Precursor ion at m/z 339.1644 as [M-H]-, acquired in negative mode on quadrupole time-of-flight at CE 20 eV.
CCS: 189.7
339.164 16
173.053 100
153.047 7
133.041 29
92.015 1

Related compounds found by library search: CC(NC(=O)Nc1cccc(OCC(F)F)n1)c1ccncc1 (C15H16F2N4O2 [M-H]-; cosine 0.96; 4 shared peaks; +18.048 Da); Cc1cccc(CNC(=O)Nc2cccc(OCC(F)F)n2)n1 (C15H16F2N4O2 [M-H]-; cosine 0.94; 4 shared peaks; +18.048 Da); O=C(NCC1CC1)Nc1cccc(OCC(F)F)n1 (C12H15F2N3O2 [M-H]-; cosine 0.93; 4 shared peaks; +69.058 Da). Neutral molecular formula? C16H22F2N4O2. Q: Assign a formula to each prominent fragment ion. 173.053 C7H7F2N2O-; 153.047 C7H6FN2O-; 133.041 C7H5N2O-. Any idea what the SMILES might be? O=C(Nc1cccc(OCC(F)F)n1)NC1CCN(C2CC2)CC1.
